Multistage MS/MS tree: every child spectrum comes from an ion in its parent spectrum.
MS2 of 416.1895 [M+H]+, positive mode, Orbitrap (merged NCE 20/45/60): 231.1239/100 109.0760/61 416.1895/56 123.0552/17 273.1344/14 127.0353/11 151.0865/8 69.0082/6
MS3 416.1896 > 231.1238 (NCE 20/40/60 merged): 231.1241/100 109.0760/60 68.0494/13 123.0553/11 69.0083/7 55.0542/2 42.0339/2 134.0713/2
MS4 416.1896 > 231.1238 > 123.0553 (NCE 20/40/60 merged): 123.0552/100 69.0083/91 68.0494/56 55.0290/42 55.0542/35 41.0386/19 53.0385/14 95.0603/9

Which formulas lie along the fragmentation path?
C21H24F2N5O2+ -(C9H9F2NO)-> C12H15N4O+ -(C6H8N2)-> C6H7N2O+
What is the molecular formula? C21H23F2N5O2. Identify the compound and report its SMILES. Cc1nn(-c2nc(=O)c(C)c(C)[nH]2)c(C)c1CCC(=O)NCc1c(F)cccc1F.
